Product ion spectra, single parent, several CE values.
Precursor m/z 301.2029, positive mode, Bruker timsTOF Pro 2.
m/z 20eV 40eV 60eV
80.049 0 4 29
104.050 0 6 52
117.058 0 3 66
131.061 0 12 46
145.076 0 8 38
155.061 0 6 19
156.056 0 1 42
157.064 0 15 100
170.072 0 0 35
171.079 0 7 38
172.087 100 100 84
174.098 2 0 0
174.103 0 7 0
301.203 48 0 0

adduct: [M+H]+
formula: C17H24N4O
smiles: Cn1cc(CNCC2(O)CCCCC2)c(-c2ccncc2)n1
